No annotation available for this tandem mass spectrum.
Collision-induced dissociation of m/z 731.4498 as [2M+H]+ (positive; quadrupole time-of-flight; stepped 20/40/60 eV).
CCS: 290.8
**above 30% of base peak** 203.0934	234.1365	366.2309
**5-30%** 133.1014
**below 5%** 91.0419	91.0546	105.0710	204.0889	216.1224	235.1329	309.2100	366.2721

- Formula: C21H27N5O
- List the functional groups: amide, benzene ring, pyrazole
- Predicted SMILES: CC(C)C(c1ccccc1)N(C)C(=O)c1cc(-c2c(C)nn(C)c2C)n[nH]1
